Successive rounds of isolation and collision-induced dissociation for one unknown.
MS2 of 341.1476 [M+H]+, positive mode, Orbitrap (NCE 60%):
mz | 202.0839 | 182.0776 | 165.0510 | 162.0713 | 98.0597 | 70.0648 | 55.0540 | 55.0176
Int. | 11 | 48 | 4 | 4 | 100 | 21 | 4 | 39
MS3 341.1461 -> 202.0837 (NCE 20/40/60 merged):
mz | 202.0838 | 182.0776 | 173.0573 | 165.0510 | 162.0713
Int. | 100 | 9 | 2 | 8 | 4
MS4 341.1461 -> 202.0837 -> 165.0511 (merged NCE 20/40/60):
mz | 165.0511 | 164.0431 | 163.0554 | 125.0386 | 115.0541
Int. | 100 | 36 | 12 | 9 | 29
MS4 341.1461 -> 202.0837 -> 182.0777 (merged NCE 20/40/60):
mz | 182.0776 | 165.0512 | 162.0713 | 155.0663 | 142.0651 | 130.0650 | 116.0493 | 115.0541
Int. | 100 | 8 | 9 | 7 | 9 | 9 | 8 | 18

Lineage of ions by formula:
C17H20F3N2O2+ -(C7H9NO2)-> C10H11F3N+ -(FH4N)-> C10H7F2+
C17H20F3N2O2+ -(C7H9NO2)-> C10H11F3N+ -(FH)-> C10H10F2N+
FORMULA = C17H19F3N2O2
SMILES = O=C1CCCC(CC(=O)N2CCc3cccc(C(F)(F)F)c3C2)N1
